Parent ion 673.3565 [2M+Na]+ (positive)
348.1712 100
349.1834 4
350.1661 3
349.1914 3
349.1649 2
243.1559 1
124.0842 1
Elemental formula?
C16H27N3O2S
Q: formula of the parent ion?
C32H54N6NaO4S2+
Count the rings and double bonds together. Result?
5
Canonical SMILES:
CC(C)OC1CCC(NC(=O)NCC(C)c2nccs2)CC1
Instrument:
Bruker timsTOF Pro 2
Collision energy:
20 eV
CCS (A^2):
269.1
